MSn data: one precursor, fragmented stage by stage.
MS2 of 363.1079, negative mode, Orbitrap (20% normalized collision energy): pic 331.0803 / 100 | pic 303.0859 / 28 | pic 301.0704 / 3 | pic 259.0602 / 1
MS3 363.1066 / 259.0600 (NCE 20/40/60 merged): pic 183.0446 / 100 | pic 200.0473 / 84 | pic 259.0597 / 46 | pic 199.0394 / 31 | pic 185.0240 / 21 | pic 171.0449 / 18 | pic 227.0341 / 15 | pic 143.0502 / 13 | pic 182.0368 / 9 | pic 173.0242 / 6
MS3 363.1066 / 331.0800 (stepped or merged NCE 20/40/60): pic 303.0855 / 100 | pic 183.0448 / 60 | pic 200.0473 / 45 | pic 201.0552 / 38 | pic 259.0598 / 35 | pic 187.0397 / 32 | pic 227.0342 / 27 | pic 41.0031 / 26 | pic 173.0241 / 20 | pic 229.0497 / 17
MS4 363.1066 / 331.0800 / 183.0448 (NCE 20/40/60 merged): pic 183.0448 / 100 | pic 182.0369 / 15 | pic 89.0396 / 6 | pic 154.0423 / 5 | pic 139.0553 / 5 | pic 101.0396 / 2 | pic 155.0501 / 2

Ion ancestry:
C18H19O8-, minus C4H8O3 gives C14H11O5-
C18H19O8-, minus CH4O gives C17H15O7-, minus C5H8O5 gives C12H7O2-
Q: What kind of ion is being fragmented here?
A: [M-H]-
Q: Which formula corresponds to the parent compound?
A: C18H20O8
Q: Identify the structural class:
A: Benzenoids > Indanes > Indanones
Q: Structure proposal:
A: COC(=O)CC1CC2(C(=O)c3c(O)cccc3C2(O)C(=O)OC)C(C)O1
